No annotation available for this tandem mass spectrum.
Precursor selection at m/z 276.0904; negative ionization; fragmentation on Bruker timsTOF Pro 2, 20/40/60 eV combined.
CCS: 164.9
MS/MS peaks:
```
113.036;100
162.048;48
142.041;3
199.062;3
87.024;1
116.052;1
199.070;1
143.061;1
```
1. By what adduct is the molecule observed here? [M-H]-
2. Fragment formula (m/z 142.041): C8H4N3-
3. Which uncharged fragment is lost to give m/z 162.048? C4H6N2O2
4. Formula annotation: C12H12FN5O2
5. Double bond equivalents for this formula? 9
6. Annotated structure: n1nccn1-c1ccc(F)c(C(=O)NCC(=O)NC)c1
